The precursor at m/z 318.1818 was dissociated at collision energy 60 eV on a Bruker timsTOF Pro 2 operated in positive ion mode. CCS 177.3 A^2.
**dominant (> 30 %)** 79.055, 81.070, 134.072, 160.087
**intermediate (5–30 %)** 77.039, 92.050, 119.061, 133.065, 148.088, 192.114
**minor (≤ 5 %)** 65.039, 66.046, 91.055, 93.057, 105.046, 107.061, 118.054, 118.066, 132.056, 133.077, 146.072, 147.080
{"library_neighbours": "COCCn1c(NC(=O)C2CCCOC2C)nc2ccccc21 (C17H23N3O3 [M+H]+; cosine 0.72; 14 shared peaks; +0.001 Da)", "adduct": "[M+H]+", "formula": "C17H23N3O3", "fragments": "160.087 C9H10N3+; 134.072 C7H8N3+; 119.061 C7H7N2+; 81.070 C6H9+; 79.055 C6H7+", "smiles": "c1ccc2nc(NC(=O)C3CCC(O)CC3)n(CCOC)c2c1", "name": "4-hydroxy-N-[1-(2-methoxyethyl)-1H-1,3-benzodiazol-2-yl]cyclohexane-1-carboxamide"}
